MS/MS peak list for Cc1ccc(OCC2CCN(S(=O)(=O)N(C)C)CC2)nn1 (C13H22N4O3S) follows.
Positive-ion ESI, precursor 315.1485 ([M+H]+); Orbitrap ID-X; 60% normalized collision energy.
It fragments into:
> 30 %: 108.0110, 205.1006. 5–30 %: 44.0493, 96.0804, 97.0882, 98.0960. ≤ 5 %: 42.0336, 55.0414, 69.0695, 82.0648, 111.0550, 137.0376, 141.1383.
